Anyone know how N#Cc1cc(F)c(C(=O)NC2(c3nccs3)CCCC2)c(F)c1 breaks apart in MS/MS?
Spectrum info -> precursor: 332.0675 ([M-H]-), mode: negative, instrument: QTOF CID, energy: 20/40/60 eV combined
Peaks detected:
# mass/charge	Height	Ion
98.004	0.09	C7N-
118.010	0.64	C7HFN-
138.017	1.00	C7H2F2N-
Collision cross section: 172.8
